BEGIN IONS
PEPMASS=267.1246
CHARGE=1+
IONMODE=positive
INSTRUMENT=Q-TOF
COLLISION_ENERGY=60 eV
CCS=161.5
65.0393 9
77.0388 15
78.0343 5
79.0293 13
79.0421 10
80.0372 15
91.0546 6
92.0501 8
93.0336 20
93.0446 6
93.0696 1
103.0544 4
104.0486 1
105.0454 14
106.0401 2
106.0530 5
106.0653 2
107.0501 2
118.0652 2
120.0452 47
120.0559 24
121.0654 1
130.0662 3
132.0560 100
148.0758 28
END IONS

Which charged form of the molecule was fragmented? [M+H]+. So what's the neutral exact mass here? 266.1168. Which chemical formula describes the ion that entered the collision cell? C15H15N4O+. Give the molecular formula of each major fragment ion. 148.0758 C9H10NO+, 132.0560 C7H6N3+, 120.0452 C7H6NO+. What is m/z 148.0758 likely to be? C9H10NO+. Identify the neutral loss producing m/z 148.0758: C6H5N3. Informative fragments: 77.0388 = phenyl. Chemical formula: C15H14N4O. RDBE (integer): 11. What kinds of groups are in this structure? aniline nitrogen; benzene ring; imidazole. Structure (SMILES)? c1ccc2c(c1)OCCN2Cc1cnc2cnccn12.
